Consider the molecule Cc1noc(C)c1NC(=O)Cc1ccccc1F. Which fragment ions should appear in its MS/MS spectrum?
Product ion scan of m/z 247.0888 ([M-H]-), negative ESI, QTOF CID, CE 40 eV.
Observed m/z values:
<mz_array>135.025 109.045 138.043 144.045 116.051 123.019 115.019 158.062 95.025</mz_array>
<intensity_array>100 55 38 31 23 20 6 5 5</intensity_array>
Collision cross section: 177.8
